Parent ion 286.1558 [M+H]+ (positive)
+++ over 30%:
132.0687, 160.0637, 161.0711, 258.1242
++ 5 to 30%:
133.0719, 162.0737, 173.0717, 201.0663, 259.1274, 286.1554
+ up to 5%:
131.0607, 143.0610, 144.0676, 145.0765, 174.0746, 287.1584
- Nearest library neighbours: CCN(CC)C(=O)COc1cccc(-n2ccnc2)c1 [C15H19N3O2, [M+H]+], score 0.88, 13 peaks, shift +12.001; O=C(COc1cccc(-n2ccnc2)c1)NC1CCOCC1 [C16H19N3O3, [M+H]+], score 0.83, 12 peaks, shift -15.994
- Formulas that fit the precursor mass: C11H22F3N3S (-0.5 ppm), C16H19N3O2 (+2.8 ppm), C11H20ClN7 (+5.8 ppm), C11H19F4N3O (+7.4 ppm), C12H25ClFNO3 (-7.6 ppm); 21 CHNOPSFCl formulas within 10 ppm
- What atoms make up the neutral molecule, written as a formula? C16H19N3O2
- What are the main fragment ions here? 258.1242 C14H16N3O2+, 173.0717 C10H9N2O+, 161.0711 C9H9N2O+, 160.0637 C9H8N2O+, 132.0687 C8H8N2+
- Suggested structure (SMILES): O=C(COc1cccc(-n2ccnc2)c1)NCC1CCC1
- Which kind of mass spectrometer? Bruker timsTOF Pro 2
- Which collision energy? 40 eV
- Collision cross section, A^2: 173.2
